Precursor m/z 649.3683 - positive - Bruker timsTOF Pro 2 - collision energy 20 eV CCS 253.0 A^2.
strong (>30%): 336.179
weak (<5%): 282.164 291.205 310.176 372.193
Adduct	[2M+Na]+
Neutral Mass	313.1903
Formula	C17H23N5O
